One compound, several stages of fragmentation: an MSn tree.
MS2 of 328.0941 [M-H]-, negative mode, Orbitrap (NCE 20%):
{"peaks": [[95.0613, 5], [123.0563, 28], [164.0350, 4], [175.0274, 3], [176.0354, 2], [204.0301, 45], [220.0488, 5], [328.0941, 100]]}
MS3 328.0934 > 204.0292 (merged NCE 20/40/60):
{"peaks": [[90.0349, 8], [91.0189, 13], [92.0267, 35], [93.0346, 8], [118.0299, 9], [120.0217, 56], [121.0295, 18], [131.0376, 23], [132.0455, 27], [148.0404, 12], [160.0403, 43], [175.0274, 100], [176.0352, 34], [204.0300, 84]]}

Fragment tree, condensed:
C16H14N3O5- -(C6H8N2O)-> C10H6NO4-
Question: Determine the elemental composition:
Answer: C16H15N3O5
Question: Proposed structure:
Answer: c1cc(C(=O)NCC(=O)NN=C(C)c2ccco2)cc2c1OCO2
